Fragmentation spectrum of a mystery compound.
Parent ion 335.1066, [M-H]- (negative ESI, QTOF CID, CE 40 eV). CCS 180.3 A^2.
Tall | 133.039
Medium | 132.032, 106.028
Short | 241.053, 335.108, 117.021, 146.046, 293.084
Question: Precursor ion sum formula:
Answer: C17H12FN6O-
Question: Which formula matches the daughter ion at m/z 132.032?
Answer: C5H2N5-
Question: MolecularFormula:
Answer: C17H13FN6O
Question: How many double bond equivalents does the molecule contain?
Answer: 14
Question: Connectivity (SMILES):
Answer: n1cnc2nc[nH]c2c1NCc1ccc(Oc2cccnc2)c(F)c1
